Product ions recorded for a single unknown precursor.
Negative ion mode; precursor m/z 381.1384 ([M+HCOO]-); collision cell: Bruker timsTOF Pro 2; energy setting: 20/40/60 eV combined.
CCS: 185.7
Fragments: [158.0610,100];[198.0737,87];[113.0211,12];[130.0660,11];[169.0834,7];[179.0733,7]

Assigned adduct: [M+HCOO]-. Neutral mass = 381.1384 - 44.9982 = 336.1402 Da.
Of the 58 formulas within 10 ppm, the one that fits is C16H18F2N4O2 (+1.2 ppm, RDBE 9).
Going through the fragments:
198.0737 C10H10F2NO-, loss of C7H9N3O3
169.0834 C10H11F2-, loss of C7H8N4O4
158.0610 C10H8NO-, loss of C7H11F2N3O3
113.0211 C6H3F2-, loss of C11H16N4O4
Substructures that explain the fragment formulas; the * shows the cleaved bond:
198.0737 *N1CCOC(c2ccc(F)c(F)c2)C1
113.0211 *c1ccc(F)c(F)c1
Note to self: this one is Cn1ccnc1CNC(=O)N1CCOC(c2ccc(F)c(F)c2)C1, C16H18F2N4O2.
